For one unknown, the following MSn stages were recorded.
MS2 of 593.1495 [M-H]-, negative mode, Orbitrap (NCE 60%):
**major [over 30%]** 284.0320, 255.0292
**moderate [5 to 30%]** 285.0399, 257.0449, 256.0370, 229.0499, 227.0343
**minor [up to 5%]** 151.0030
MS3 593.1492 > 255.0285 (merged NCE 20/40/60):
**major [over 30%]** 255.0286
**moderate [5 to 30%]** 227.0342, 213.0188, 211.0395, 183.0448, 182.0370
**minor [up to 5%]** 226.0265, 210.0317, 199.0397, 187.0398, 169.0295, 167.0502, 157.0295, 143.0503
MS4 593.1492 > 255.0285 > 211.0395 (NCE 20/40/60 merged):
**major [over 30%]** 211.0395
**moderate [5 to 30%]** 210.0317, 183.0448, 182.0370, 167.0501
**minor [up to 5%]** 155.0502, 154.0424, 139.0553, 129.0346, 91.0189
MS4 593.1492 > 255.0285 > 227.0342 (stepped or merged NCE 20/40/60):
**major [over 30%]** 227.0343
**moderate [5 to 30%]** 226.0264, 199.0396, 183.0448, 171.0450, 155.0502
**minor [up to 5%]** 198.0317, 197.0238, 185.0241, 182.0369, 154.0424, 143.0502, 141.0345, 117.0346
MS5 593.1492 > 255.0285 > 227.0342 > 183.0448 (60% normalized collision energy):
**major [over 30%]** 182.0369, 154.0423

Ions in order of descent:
C27H29O15- -(C13H22O10)-> C14H7O5- -(CO2)-> C13H7O3-
C27H29O15- -(C13H22O10)-> C14H7O5- -(CO)-> C13H7O4- -(CO2)-> C12H7O2-
So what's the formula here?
C27H30O15
Name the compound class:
Phenylpropanoids and polyketides > Flavonoids > Flavonoid glycosides
State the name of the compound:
Kaempferol 3-robinobioside
Proposed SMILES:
CC1OC(OCC2OC(Oc3c(-c4ccc(O)cc4)oc4cc(O)cc(O)c4c3=O)C(O)C(O)C2O)C(O)C(O)C1O
Organisms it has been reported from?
Ginkgo biloba, Camellia sinensis and 136 more
